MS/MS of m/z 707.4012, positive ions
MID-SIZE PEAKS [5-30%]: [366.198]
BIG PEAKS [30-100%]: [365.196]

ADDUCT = [2M+Na]+
NEUTRAL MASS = 342.2056
FORMULA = C19H26N4O2
FRAGMENTS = 365.196 C19H26N4NaO2+
INSTRUMENT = Bruker timsTOF Pro 2
COLLISION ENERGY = stepped 20/40/60 eV
CCS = 273.6
